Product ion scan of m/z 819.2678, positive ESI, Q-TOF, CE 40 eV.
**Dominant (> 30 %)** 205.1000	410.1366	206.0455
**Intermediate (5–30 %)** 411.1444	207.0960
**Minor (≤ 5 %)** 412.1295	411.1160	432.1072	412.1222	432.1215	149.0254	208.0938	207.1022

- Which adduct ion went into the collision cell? [2M+H]+
- Give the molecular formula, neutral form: C18H23N3O6S
- Functional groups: amide; sulfone; tertiary amine; benzene ring; piperazine
- Translate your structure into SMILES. C1CS(=O)(=O)CC1N1CCN(C(=O)CNC(=O)c2ccc3c(c2)OCO3)CC1
